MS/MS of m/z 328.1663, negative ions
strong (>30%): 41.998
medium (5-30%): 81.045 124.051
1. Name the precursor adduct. [M-H]-
2. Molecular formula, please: C18H23N3O3
3. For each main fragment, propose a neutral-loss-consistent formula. 124.051 C5H6N3O-; 81.045 C4H5N2-; 41.998 CNO-
4. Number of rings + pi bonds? 9
5. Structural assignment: C(CNC(=O)c1cnn(C(C)(C)C)c1C)(C(=O)O)c1ccccc1
6. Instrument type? Orbitrap ID-X
7. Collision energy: NCE 60
